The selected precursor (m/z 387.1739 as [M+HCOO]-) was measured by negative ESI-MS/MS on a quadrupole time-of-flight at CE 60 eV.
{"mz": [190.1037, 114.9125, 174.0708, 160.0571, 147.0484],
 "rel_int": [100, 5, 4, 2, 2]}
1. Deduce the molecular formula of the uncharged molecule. C17H24F2N2O3
2. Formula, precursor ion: C18H25F2N2O5-
3. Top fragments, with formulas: 190.1037 C12H13FN-, 174.0708 C11H9FN-
4. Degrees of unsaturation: 6
5. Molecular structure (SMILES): COCC(O)CNC(=O)NCC1(c2ccc(F)cc2F)CCCC1
